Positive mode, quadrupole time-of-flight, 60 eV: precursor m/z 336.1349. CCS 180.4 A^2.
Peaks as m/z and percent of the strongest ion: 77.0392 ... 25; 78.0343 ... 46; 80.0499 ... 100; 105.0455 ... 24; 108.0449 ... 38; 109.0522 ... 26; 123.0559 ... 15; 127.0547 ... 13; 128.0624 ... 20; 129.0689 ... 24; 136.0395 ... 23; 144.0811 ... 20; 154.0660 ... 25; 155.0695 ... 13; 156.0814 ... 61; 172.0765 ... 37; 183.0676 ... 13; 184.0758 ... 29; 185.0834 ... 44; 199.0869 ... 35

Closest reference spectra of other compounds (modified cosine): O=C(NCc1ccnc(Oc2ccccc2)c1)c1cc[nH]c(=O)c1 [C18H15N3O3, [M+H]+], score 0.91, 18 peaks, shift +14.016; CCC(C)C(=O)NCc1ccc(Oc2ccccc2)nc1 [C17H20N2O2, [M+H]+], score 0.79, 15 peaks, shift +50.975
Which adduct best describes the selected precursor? [M+H]+
What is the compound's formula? C19H17N3O3
Main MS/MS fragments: 185.0834 C12H11NO+; 156.0814 C11H10N+; 108.0449 C6H6NO+; 80.0499 C5H6N+; 78.0343 C5H4N+
Loss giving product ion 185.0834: C7H7N2O2
Can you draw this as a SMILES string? Cn1ccc(C(=O)NCc2ccnc(Oc3ccccc3)c2)cc1=O
